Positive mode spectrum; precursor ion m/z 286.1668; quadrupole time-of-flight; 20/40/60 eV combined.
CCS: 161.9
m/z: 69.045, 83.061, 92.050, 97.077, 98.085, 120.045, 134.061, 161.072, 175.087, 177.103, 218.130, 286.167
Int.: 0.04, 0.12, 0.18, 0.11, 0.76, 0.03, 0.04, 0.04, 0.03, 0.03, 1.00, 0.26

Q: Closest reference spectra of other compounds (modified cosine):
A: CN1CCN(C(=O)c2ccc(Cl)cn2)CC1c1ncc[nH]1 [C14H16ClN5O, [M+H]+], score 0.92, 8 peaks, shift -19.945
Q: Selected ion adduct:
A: [M+H]+
Q: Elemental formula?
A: C15H19N5O
Q: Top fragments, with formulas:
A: 218.130 C12H16N3O+; 98.085 C5H10N2+; 97.077 C5H9N2+; 92.050 C6H6N+; 83.061 C4H7N2+
Q: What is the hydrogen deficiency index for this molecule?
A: 9
Q: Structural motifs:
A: amide, tertiary amine, pyridine, piperazine, imidazole
Q: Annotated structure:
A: Cc1cccnc1C(=O)N1CCN(C)C(c2ncc[nH]2)C1
